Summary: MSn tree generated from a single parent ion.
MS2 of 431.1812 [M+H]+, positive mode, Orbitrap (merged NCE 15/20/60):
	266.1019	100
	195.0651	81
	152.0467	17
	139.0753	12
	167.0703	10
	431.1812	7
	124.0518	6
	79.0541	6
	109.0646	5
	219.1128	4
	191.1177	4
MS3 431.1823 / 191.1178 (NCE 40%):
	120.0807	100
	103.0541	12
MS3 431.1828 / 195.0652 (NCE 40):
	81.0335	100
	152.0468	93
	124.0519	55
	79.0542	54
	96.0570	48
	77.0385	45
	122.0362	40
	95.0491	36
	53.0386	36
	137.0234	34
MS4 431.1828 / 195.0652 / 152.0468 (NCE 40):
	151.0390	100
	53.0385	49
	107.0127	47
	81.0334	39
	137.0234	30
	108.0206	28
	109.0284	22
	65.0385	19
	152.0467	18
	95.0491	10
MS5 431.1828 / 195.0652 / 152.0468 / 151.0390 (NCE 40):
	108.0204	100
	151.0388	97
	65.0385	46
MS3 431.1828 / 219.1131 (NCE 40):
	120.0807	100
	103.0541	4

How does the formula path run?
C22H27N2O7+, minus C11H12O6 gives C11H15N2O+
C22H27N2O7+, minus C12H16N2O3 gives C10H11O4+, minus C2H3O gives C8H8O3+, minus H gives C8H7O3+
C22H27N2O7+, minus C10H12O5 gives C12H15N2O2+
1. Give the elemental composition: C22H26N2O7
2. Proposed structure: COc1cc(C(=O)NCCC(=O)NC(Cc2ccccc2)C(=O)O)cc(OC)c1OC
